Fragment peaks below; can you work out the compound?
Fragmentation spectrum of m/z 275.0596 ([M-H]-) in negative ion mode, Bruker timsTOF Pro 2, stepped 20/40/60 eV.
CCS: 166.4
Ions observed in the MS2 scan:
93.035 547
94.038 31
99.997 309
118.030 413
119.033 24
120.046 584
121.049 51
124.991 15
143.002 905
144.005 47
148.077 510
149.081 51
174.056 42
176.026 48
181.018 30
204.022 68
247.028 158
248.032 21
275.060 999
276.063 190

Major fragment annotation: 148.077 C9H10NO-, 143.002 C5H4ClN2O-, 120.046 C7H6NO-, 118.030 C7H4NO-, 93.035 C6H5O-
Propose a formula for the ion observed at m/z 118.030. C7H4NO-
Top-ranked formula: C14H13ClN2O2
Q: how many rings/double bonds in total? 9
Substructures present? amide; benzene ring; aryl chloride
Canonical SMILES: O=C(NC1CCOc2ccccc21)c1cc(Cl)c[nH]1
